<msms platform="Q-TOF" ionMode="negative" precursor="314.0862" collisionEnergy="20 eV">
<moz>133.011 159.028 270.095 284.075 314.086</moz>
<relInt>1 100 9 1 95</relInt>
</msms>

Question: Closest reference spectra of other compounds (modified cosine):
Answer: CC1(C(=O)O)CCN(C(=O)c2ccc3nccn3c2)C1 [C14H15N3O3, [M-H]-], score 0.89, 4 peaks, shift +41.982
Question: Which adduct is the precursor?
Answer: [M-H]-
Question: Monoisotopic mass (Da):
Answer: 315.0929
Question: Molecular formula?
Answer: C17H17NO3S
Question: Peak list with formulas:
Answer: 270.095 C16H16NOS-, 159.028 C10H7S-
Question: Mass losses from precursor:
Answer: CO2 (carbon dioxide) to 270.095
Question: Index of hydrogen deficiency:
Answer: 10
Question: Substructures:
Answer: carboxylic acid, amide, benzene ring, pyrrolidine, thiophene
Question: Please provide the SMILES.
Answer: CC1(C(=O)O)CCN(C(=O)c2sccc2-c2ccccc2)C1
